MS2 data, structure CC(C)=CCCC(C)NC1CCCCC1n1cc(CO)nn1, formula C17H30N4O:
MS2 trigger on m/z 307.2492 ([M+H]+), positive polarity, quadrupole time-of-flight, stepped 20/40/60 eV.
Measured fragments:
69.0704=8[C5H9+]  79.0547=11[C6H7+]
81.0703=29[C6H9+]  95.0860=6[C7H11+]
98.0968=55[C6H12N+]  126.1280=33[C8H16N+]
134.0969=4  151.1234=26
152.1072=7  154.1226=6
169.1338=39  197.1400=4[C9H17N4O+]
208.2063=100[C14H26N+]  261.2328=15
279.2431=5  307.2496=59[C17H31N4O+]
CCS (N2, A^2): 177.0
